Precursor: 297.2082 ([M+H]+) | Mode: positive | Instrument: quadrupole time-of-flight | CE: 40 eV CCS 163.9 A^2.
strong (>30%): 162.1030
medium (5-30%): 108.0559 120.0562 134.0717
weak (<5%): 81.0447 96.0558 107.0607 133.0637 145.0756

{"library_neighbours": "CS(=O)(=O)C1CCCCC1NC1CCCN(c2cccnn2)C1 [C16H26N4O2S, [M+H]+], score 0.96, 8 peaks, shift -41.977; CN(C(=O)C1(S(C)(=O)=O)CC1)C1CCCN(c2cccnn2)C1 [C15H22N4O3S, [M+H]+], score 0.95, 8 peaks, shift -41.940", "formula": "C18H24N4", "groups": "secondary amine; benzene ring; piperidine", "smiles": "c1ccc(CCCNC2CCCN(c3cccnn3)C2)cc1", "name": "N-(3-phenylpropyl)-1-(pyridazin-3-yl)piperidin-3-amine"}
